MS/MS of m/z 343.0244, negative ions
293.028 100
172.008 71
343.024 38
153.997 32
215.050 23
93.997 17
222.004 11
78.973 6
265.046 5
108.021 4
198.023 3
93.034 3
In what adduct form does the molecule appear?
[M-H]-
If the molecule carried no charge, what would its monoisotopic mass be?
344.0312
Formula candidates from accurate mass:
C16H4F4N4O (-1.3 ppm), C10H14F2N2O5S2 (+1.3 ppm), C10H14FO10P (+2.4 ppm), C11H5ClN10O2 (+9.1 ppm), C9H16N2O8S2 (-9.1 ppm); 137 CHNOPSFCl formulas within 10 ppm
Composition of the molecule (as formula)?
C10H14F2N2O5S2
Elemental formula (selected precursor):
C10H13F2N2O5S2-
Interpreted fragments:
293.028 C9H13N2O5S2-; 215.050 C8H11N2O3S-; 172.008 C6H6NO3S-; 153.997 C6H4NO2S-; 93.997 CH4NO2S-
Total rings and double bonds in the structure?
4
Annotated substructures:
sulfonamide, benzene ring
Structure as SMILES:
CS(=O)(=O)NCCNS(=O)(=O)c1ccccc1OC(F)F
Instrument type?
Bruker timsTOF Pro 2
Collision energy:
20/40/60 eV combined
Collision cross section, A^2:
164.9
